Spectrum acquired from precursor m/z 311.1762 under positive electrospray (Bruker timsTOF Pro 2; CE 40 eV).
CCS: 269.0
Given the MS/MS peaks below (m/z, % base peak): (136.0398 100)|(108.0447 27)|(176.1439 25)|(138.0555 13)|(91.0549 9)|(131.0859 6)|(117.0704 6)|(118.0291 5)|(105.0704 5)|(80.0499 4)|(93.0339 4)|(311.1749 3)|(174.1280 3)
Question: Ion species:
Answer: [M+H]+
Question: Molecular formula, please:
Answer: C19H22N2O2
Question: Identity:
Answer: 6-methyl-5-(4-phenylazepane-1-carbonyl)pyridin-2-ol
Question: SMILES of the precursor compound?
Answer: Cc1nc(O)ccc1C(=O)N1CCCC(c2ccccc2)CC1
